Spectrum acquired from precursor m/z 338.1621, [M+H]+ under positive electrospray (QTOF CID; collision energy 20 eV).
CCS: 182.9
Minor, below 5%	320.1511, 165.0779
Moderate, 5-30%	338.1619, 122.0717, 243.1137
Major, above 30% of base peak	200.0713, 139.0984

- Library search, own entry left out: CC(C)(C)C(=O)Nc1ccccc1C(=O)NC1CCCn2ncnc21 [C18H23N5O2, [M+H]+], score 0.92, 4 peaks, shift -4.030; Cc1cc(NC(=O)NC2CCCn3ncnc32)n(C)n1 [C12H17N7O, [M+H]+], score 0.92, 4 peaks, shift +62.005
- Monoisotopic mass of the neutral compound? 337.1539
- Which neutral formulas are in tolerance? C18H19N5O2 (+2.8 ppm), C10H20F5N5O2 (+3.3 ppm), C18H27NOS2 (+4.2 ppm); 36 CHNOPSFCl formulas within 10 ppm
- Assigned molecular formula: C18H19N5O2
- Exercise: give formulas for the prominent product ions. 320.1511 C18H18N5O+; 243.1137 C14H15N2O2+; 200.0713 C12H10NO2+; 139.0984 C6H11N4+; 122.0717 C6H8N3+
- RDBE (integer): 12
- Functional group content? amide, methoxy, benzene ring, pyrimidine
- Structure, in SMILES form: COc1cccc(-c2c[nH]cc2C(=O)NCCNc2ncccn2)c1
